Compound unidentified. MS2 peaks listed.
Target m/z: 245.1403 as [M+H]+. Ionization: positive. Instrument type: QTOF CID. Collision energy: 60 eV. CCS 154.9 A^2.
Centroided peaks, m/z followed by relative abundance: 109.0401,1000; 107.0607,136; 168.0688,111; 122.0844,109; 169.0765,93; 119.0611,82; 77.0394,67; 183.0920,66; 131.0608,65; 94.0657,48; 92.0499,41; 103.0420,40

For [M+H]+ the neutral molecule weighs 245.1403 - 1.0073 = 244.1330.
At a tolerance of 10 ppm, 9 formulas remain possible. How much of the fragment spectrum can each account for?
C5H18ClFN8 +1.3 ppm, 72%
C10H17FN4O2 -2.2 ppm, 74%
C13H16N4O +2.5 ppm, 96%
C11H21N2O2P -4.3 ppm, 75%
Formula C13H16N4O matches the most product ion signal (+2.5 ppm, 8 rings plus double bonds).
Fragment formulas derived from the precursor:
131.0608 C8H7N2+, loss of C5H10N2O
122.0844 C7H10N2+, loss of C6H7N2O
119.0611 C7H7N2+, loss of C6H10N2O
109.0401 C5H5N2O+, loss of C8H12N2
103.0420 C7H5N+, loss of C6H12N3O
94.0657 C6H8N+, loss of C7H9N3O
92.0499 C6H6N+, loss of C7H11N3O
77.0394 C6H5+, loss of C7H12N4O; phenyl
Pieces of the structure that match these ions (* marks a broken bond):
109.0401 *C(=O)c1cc(C)n[nH]1
94.0657 *Nc1ccccc1*
92.0499 *Nc1ccccc1*
77.0394 *c1ccccc1*
With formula C13H16N4O, the structure that explains the spectrum is Cc1cc(C(=O)Nc2ccccc2N(C)C)[nH]n1.
